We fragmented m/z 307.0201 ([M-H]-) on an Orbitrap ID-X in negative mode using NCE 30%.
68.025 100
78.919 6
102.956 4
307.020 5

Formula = C12H13BrN4O
Precursor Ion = C12H12BrN4O-
Diagnostic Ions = 78.919 = bromide
Smiles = CC(CNC(=O)c1cccc(Br)c1)n1cncn1
